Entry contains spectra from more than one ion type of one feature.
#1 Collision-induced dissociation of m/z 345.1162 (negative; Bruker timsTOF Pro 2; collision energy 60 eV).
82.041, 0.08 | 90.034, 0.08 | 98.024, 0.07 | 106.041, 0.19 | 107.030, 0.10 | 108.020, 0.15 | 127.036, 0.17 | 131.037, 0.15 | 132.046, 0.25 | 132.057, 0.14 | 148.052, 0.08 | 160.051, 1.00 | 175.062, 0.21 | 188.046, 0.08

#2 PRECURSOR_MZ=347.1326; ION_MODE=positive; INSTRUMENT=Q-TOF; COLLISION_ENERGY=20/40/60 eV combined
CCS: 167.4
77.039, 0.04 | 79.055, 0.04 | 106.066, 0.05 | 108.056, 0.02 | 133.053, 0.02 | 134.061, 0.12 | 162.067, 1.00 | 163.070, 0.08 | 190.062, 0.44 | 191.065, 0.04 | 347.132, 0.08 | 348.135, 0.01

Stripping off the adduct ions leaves 346.1235 from 345.1162 as [M-H]-; 346.1253 from 347.1326 as [M+H]+.
- Write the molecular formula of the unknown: C17H16F2N4O2
- Dominant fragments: from the [M-H]- precursor, 175.062 C8H7N4O-, 160.051 C8H6N3O-, 132.057 C7H6N3-, 127.036 C7H5F2-, 106.041 C5H4N3-
- SMILES: Cc1[nH]c2ccnn2c(=O)c1CC(=O)NCCc1cc(F)cc(F)c1
- Can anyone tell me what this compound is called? N-[2-(3,5-difluorophenyl)ethyl]-2-{5-methyl-7-oxo-4H,7H-pyrazolo[1,5-a]pyrimidin-6-yl}acetamide
